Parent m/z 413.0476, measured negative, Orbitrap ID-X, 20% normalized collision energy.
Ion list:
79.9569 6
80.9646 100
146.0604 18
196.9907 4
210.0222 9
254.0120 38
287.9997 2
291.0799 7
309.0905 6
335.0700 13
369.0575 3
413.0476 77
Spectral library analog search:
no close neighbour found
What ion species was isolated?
[M-H]-
Top-ranked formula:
C16H18N2O7S2
Formula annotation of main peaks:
335.0700 C15H15N2O5S-; 309.0905 C14H17N2O4S-; 291.0799 C14H15N2O3S-; 254.0120 C10H8NO5S-; 210.0222 C9H8NO3S-; 146.0604 C9H8NO-; 80.9646 HO3S-; 79.9569 O3S-
Any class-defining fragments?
79.9569 = SO3 radical anion
Class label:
Carboxylic acids and derivatives / Amino acids, peptides, and analogues
Substructure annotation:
carboxylic acid, amide, lactam, sulfonic acid, thioether, benzene ring
What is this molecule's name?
Sulbenicillin
Structure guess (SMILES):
CC1(C)SC2C(NC(=O)C(c3ccccc3)S(=O)(=O)O)C(=O)N2C1C(=O)O
